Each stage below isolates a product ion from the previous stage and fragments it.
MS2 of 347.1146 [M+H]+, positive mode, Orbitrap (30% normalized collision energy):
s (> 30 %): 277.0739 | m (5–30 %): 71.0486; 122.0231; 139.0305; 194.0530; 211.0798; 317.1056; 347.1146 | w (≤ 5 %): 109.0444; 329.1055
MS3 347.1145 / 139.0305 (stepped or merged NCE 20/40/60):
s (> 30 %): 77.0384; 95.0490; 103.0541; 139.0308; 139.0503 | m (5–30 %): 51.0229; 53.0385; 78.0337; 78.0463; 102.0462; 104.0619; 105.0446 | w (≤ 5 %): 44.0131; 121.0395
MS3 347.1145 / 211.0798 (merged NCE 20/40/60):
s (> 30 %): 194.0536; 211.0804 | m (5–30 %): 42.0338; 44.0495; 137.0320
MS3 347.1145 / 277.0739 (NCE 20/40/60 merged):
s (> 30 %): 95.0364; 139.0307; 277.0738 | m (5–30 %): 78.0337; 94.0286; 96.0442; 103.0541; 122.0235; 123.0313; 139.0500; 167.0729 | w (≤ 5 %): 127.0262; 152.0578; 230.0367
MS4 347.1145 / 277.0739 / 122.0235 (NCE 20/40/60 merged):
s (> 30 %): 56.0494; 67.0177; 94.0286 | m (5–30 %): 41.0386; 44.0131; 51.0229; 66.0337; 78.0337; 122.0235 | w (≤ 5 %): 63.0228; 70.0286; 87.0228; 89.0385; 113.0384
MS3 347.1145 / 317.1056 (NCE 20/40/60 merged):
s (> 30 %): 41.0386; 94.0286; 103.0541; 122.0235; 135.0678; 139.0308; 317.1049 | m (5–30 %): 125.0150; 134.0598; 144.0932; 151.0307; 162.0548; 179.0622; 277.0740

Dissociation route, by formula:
C18H20ClN2O3+, minus C10H12N2O3 gives C8H8Cl+
C18H20ClN2O3+, minus C4H6O gives C14H14ClN2O2+, minus C8H10ClN gives C6H4NO2+
C18H20ClN2O3+, minus CH2O gives C17H18ClN2O2+
formula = C18H19ClN2O3
smiles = O=C(NCCc1ccc(Cl)cc1)c1ccnc(OC2CCOC2)c1
